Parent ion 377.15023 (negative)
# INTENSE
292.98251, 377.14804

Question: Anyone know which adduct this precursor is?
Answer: [M+Cl]-
Question: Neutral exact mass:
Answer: 342.1804
Question: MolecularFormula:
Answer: C17H22N6O2
Question: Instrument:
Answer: Orbitrap ID-X
Question: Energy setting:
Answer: NCE 15
